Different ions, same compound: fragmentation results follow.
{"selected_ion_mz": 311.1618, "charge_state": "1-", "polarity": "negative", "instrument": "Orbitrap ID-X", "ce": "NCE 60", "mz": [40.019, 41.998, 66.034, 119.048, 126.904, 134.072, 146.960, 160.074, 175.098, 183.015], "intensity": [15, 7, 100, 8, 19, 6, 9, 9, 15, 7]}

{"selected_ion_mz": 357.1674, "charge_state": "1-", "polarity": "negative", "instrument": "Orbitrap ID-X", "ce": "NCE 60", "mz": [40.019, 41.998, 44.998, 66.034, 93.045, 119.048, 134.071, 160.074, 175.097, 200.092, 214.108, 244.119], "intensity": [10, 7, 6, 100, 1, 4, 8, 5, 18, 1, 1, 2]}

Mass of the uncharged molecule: 312.1691 from 311.1618 as [M-H]-; 312.1692 from 357.1674 as [M+HCOO]-.
FORMULA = C16H20N6O
FRAGMENTS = from the [M-H]- precursor, 175.098 C9H11N4-; 160.074 C8H8N4-; 119.048 C6H5N3-; 66.034 C4H4N-; 40.019 C2H2N-
SMILES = Cc1nn(C)c(C)c1-c1cc(C(=O)NCCn2cccc2)[nH]n1
